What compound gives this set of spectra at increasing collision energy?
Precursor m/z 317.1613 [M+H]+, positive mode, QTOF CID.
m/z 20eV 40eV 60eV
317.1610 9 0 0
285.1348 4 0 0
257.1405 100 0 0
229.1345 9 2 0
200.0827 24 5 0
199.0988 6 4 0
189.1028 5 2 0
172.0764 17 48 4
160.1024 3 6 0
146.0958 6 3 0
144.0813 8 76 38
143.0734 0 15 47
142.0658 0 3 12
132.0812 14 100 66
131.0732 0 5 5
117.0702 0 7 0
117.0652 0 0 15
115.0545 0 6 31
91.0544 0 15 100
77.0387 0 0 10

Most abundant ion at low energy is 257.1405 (C14H17N4O+); at high energy it is 91.0544 (C7H7+).
- Annotate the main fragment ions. 257.1405 C14H17N4O+; 200.0827 C11H10N3O+; 91.0544 C7H7+; 77.0387 C6H5+
- what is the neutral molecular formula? C16H20N4O3
- Can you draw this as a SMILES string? c1(-n2nnc(C(=O)NC(C)(C)C(=O)OC)c2C)ccc(C)cc1
